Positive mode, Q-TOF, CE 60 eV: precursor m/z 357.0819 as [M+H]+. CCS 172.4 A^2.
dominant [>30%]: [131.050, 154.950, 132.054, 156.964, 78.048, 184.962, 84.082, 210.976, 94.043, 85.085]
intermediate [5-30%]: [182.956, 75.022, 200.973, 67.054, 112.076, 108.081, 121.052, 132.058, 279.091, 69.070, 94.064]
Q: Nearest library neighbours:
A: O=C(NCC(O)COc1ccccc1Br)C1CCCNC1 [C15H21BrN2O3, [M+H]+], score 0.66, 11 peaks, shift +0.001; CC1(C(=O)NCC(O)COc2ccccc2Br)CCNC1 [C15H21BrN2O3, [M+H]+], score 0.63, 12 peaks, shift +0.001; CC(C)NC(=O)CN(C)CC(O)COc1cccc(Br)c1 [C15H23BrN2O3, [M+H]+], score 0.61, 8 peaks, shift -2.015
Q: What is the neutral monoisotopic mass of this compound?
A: 356.0736
Q: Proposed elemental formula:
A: C15H21BrN2O3
Q: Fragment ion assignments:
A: 184.962 C7H6BrO+; 156.964 C6H6Br+; 154.950 C6H4Br+; 131.050 C9H7O+; 78.048 C6H6+
Q: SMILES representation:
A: c1cccc(OCC(O)CNC(=O)C2CCCC2N)c1Br
